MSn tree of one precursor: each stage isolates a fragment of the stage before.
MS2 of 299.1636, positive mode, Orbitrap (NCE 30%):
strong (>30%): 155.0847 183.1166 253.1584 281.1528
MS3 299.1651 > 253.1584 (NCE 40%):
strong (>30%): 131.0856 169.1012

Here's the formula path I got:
C19H23O3+ -(CH2O2)-> C18H21O+
{"adduct": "[M+H-H2O]+", "formula": "C19H24O4", "class": "Organic acids and derivatives > Carboxylic acids and derivatives > Dicarboxylic acids and derivatives", "smiles": "C=CC1(C)C=C2C(=O)OC(=O)C3=C(CCCC3(C)C)C2(O)CC1"}
